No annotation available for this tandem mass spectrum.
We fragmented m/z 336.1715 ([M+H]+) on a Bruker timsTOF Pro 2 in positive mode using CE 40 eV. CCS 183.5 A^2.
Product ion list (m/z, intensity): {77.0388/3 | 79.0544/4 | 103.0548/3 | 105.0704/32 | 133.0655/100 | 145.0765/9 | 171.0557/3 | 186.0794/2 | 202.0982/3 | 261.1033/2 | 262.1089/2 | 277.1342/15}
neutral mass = 335.1634
precursor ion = C20H22N3O2+
fragments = 277.1342 C18H17N2O+; 202.0982 C11H12N3O+; 145.0765 C9H9N2+; 133.0655 C9H9O+; 105.0704 C8H9+; 77.0388 C6H5+
diagnostic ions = 77.0388 = phenyl
formula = C20H21N3O2
groups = amide; benzene ring; indole
smiles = CNC(=O)Cn1ccc2ccc(NC(=O)c3ccc(C)cc3C)cc21
name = 2,4-dimethyl-N-{1-[(methylcarbamoyl)methyl]-1H-indol-6-yl}benzamide
